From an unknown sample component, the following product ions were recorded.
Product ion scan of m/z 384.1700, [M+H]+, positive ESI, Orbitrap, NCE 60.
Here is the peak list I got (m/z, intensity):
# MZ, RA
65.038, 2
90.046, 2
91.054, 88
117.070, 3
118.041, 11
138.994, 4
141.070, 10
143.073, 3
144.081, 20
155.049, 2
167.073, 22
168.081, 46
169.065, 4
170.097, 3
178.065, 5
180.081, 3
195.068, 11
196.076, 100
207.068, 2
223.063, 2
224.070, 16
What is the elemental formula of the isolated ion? C24H22N3O2+
The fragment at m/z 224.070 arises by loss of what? C10H12N2
Which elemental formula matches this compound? C24H21N3O2
RDBE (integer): 16
Substructures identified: amide; benzene ring; indole; furan
Proposed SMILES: c12ccoc1cc(C(=O)NCCc1c[nH]c3ccccc13)n2Cc1ccccc1
